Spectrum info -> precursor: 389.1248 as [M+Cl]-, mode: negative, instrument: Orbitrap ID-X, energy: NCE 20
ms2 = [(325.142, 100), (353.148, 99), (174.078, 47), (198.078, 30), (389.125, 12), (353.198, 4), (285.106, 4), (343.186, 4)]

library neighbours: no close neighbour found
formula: C16H18N8O2
fragments: 353.148 C16H17N8O2-; 174.078 C8H8N5-
groups: amide, benzene ring
smiles: Cn1nnnc1-c1cccc(NC(=O)c2cn(CC3(C)COC3)nn2)c1
